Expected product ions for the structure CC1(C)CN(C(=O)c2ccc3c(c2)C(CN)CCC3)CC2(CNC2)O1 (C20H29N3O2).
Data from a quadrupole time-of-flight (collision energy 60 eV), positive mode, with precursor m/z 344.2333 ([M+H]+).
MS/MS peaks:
91.055 9 C7H7+
115.055 61 C9H7+
127.055 19 C10H7+
128.063 100 C10H8+
131.086 7 C10H11+
143.050 44 C10H7O+
143.086 42 C11H11+
171.082 60 C12H11O+
